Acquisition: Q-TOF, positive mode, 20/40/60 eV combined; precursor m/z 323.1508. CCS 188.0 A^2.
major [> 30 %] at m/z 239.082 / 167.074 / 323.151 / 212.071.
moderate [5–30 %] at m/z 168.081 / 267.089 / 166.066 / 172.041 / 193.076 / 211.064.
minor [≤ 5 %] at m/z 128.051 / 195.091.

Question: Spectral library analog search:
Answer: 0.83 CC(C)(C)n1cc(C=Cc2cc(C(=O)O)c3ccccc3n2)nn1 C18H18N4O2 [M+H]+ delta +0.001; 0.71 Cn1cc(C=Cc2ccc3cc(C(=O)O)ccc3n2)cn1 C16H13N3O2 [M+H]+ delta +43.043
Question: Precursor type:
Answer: [M+H]+
Question: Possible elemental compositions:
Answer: C18H18N4O2 (+1.7 ppm), C15H19FN4O3 (-1.8 ppm), C16H28Cl2O2 (-9.7 ppm), C12H22F4O5 (+9.9 ppm); 39 CHNOPSFCl formulas within 10 ppm
Question: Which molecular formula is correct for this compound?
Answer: C18H18N4O2
Question: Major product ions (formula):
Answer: 267.089 C14H11N4O2+, 172.041 C10H6NO2+, 166.066 C12H8N+
Question: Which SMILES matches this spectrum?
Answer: CC(C)(C)n1cc(C=Cc2ccc3cc(C(=O)O)ccc3n2)nn1
